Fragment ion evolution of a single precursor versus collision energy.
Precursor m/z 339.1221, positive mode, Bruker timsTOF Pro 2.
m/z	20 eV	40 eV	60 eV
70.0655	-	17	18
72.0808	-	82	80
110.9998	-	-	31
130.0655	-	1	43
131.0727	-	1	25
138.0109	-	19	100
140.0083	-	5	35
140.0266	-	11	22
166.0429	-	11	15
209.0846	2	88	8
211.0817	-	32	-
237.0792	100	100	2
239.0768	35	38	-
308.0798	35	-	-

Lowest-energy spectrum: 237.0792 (C12H14ClN2O+) on top. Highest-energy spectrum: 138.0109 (C7H5ClN+) on top.
By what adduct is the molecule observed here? [M+H]+
Which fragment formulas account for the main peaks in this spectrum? 308.0798 C14H15ClN3O3+; 237.0792 C12H14ClN2O+; 209.0846 C11H14ClN2+; 166.0429 C9H9ClN+; 140.0266 C7H7ClN+; 138.0109 C7H5ClN+; 131.0727 C9H9N+; 130.0655 C9H8N+
State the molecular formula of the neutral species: C15H19ClN4O3
Compound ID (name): 1-(2-{[1-(2-chlorophenyl)-2-oxopyrrolidin-3-yl](methyl)amino}acetyl)-3-methylurea
2D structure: N(C)(CC(=O)NC(=O)NC)C1CCN(c2ccccc2Cl)C1=O
